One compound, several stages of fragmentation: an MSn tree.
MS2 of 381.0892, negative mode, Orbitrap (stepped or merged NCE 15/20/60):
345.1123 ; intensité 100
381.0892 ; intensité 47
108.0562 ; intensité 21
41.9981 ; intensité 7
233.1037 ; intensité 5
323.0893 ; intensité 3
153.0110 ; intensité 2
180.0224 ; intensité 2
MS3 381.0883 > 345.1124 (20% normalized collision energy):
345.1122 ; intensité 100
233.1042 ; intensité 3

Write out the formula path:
C17H19Cl2N4O2- -(ClH)-> C17H18ClN4O2-
What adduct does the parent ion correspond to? [M+Cl]-. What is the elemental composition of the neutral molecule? C17H19ClN4O2. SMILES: Cc1nccc(NC2COCCC2NC(=O)c2ccc(Cl)cc2)n1.
